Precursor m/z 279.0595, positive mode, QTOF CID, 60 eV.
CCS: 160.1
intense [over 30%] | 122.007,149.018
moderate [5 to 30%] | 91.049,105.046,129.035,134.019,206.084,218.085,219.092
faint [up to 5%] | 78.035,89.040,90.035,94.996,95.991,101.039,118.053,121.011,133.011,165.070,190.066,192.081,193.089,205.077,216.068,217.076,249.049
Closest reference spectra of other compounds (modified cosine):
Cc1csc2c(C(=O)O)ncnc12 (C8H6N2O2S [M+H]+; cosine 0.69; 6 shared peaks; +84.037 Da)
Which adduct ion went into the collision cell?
[M+H]+
What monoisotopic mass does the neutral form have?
278.0514
Possible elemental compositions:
C16H10N2OS (+3.0 ppm), C7H14Cl2F2N4O (+3.4 ppm), C8H11F5N2OS (+3.6 ppm); 48 CHNOPSFCl formulas within 10 ppm
Deduce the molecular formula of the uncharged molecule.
C16H10N2OS
Which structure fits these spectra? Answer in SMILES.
O=c1c(=Cc2ccccc2)sc2nc3ccccc3n12
